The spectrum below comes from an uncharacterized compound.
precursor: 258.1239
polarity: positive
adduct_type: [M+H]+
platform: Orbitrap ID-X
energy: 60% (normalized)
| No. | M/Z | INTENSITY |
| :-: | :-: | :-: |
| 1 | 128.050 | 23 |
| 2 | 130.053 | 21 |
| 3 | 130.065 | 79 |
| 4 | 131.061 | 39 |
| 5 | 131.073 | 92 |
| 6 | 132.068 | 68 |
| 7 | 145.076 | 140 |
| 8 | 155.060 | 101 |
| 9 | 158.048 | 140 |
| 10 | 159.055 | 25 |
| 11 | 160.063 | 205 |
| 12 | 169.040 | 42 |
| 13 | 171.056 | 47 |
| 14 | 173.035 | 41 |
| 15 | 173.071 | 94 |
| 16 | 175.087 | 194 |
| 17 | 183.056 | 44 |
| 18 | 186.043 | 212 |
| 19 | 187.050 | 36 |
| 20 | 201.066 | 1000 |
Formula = C14H15N3O2
Smiles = c1(NC(=O)NC2CC2)ccc2ccc(=O)n(C)c2c1
